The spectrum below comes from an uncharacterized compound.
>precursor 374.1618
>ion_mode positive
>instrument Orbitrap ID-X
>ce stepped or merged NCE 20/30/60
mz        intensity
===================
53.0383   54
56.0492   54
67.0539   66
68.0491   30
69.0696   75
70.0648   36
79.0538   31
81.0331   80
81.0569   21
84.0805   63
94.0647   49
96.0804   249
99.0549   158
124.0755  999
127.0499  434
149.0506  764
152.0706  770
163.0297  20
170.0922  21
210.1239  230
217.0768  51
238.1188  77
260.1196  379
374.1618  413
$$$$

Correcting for [M+H]+, the parent compound comes out at 374.1618 - 1.0073 = 373.1545 Da.
formula_candidates=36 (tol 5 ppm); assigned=C18H20FN5O3; error=-1.3 ppm; rdbe=11
Consistent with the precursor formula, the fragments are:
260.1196 C14H15FN3O+, loss of C4H6N2O2
152.0706 C8H10NO2+, loss of C10H11FN4O
149.0506 C8H6FN2+, loss of C10H15N3O3
127.0499 C5H7N2O2+, loss of C13H14FN3O
124.0755 C7H10NO+, loss of C11H11FN4O2
Which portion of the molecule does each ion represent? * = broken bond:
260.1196 *CN1CCCC(c2nc(-c3ccc(F)cc3)no2)C1
127.0499 *CC(=O)N1CCNC1=O
124.0755 *C(=O)CN1CCCC(*)C1
All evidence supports C18H20FN5O3 with the connectivity O=C(CN1CCCC(c2nc(-c3ccc(F)cc3)no2)C1)N1CCNC1=O.
